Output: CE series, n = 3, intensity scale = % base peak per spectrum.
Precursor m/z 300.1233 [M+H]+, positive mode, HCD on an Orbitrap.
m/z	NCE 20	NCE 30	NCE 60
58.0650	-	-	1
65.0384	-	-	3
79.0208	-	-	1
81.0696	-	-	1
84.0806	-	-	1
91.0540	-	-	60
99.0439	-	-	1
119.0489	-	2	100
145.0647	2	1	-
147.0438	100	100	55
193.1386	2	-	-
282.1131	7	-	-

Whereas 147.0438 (C9H7O2+) is the most intense fragment under gentle conditions, 119.0489 (C8H7O+) prevails under harsh ones.
- Which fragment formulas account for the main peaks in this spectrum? 147.0438 C9H7O2+, 119.0489 C8H7O+, 91.0540 C7H7+
- Identify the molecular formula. C17H17NO4
- Molecule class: Phenylpropanoids and polyketides > Cinnamic acids and derivatives > Hydroxycinnamic acids and derivatives
- Connectivity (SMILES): c1cc(O)ccc1C=CC(=O)NCC(O)c1ccc(O)cc1
- Which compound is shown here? N-trans-p-Coumaroyloctopamine
